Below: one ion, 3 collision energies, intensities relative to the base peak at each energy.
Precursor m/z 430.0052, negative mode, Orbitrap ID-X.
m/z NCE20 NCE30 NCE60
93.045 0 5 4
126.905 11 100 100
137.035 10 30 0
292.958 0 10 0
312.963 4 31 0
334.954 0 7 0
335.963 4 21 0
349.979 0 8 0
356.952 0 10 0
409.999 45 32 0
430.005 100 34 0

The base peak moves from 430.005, C15H14FIN3O3-, at the lowest energy to 126.905, I-, at the highest.
Precursor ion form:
[M-H]-
Main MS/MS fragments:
409.999 C15H13IN3O3-, 335.963 C12H7IN3O-, 312.963 C11H7FIN2-, 126.905 I-
What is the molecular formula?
C15H15FIN3O3
Class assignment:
Pyridines and derivatives / Pyridinecarboxylic acids and derivatives
Which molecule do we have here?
Pimasertib
Report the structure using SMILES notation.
O=C(NCC(O)CO)c1ccncc1Nc1ccc(I)cc1F
